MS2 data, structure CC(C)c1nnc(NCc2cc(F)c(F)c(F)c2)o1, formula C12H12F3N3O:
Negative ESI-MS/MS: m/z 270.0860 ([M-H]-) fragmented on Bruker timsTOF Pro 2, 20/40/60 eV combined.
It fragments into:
LOW, up to 5%: [184.025]
MID, 5 to 30%: [90.999 [C6F-], 181.022, 182.030, 200.044 [C8H5F3N3-], 250.080 [C12H10F2N3O-]]
HIGH, over 30%: [111.005 [C6HF2-], 125.060, 131.012 [C6H2F3-], 156.007, 185.033, 270.086 [C12H11F3N3O-]]
